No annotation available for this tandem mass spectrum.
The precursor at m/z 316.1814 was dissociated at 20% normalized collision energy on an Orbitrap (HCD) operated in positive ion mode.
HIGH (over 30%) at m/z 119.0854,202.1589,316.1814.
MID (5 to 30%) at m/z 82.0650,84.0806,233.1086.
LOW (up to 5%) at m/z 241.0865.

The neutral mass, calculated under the [M+H]+ assumption, is 316.1814 - 1.0073 = 315.1741 Da.
Taking C18H22FN3O from the 10 candidates at 5 ppm (-1.8 ppm error, RDBE 9).
Formulas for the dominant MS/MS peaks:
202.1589 C14H20N+, loss of C4H3FN2O
119.0854 C9H11+, loss of C9H12FN3O
84.0806 C5H10N+, loss of C13H13FN2O; tetrahydropyridinium (piperidine type)
82.0650 C5H8N+, loss of C13H15FN2O
Assign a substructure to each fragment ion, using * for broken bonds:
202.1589 *C1CCN(Cc2cc(C)ccc2C)CC1
119.0854 *Cc1cc(C)ccc1C
84.0806 *C1CCN(*)CC1
82.0650 *C1CCN(*)CC1
The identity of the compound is C(c1cc(C)ccc1C)N1CCC(Oc2ncc(F)cn2)CC1, formula C18H22FN3O.
